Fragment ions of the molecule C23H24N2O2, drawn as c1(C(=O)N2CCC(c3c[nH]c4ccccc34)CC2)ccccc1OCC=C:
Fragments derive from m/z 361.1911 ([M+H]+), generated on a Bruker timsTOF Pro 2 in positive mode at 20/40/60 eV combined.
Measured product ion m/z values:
mz	rel_int
105.0703	18.1
115.0547	10.7
121.0287	13.9
130.0657	21.3
133.0291	21.5
133.0654	11.4
143.0738	15.8
156.0813	13.6
157.0880	8.3
161.0603	100.0
172.0763	7.6
182.0968	14.3
199.0873	13.9
201.1390	15.6
227.1180	11.9
361.1914	57.1
